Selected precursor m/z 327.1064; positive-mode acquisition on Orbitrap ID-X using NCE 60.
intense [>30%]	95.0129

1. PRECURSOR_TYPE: [M+H]+
2. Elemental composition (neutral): C14H13F3N4O2
3. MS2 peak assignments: 95.0129 C5H3O2+
4. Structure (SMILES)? O=C(c1ccoc1)N1CCN(c2ccc(C(F)(F)F)nn2)CC1
